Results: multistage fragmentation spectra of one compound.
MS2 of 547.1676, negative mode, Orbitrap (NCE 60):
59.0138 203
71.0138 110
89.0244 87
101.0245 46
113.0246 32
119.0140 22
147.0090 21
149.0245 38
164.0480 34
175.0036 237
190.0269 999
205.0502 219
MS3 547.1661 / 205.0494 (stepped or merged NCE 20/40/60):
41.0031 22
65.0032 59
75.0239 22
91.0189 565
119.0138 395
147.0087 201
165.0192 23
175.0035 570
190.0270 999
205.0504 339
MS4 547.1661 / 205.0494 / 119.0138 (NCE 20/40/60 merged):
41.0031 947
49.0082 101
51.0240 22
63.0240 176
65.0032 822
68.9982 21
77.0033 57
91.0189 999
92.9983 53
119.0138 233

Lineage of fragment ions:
C23H31O15-, minus C12H22O11 gives C11H9O4-, minus C4H6O2 gives C7H3O2-
Q: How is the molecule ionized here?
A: [M-H]-
Q: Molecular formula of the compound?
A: C23H32O15
Q: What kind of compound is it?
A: Phenylpropanoids and polyketides > Cinnamic acids and derivatives > Hydroxycinnamic acids and derivatives
Q: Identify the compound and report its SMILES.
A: COc1cc(C=CC(=O)OC2C(O)C(CO)OC2(CO)OC2OC(CO)C(O)C(O)C2O)cc(OC)c1O
Q: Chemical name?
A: Sibiricose A6
Q: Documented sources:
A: Polygala tenuifolia, Polygala sibirica, Asemeia floribunda and 1 more
